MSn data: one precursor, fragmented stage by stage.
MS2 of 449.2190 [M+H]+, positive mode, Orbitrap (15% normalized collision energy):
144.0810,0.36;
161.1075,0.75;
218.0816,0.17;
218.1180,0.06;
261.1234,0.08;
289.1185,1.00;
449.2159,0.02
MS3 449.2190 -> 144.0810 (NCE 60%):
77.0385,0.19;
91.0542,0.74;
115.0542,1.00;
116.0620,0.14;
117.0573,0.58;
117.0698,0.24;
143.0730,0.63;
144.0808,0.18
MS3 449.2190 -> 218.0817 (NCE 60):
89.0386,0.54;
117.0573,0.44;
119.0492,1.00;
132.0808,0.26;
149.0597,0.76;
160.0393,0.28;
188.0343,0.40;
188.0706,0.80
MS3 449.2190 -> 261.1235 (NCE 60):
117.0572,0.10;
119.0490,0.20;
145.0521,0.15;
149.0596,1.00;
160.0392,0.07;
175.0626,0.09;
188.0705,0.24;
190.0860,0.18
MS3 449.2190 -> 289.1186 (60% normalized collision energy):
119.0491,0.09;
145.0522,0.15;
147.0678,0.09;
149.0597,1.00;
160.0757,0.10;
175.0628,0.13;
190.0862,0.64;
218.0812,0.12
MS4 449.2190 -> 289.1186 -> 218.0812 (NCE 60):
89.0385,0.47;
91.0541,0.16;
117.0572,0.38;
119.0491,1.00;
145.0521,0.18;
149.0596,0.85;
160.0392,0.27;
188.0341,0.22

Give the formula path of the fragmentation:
C25H29N4O4+ -(C15H19N3O4)-> C10H10N+
C25H29N4O4+ -(C13H17N3O)-> C12H12NO3+
C25H29N4O4+ -(C11H12N2O)-> C14H17N2O3+
C25H29N4O4+ -(C10H12N2)-> C15H17N2O4+ -(C3H5NO)-> C12H12NO3+
{"formula": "C25H28N4O4", "class": "Organic acids and derivatives > Carboxylic acids and derivatives", "name": "N-((2S)-1-((2-(1H-indol-3-yl)ethyl)amino)-1-oxopropan-2-yl)-4,7-dimethoxy-1-methyl-1H-indole-2-carboxamide", "smiles": "COc1ccc(OC)c2c1cc(C(=O)NC(C)C(=O)NCCc1c[nH]c3ccccc13)n2C"}
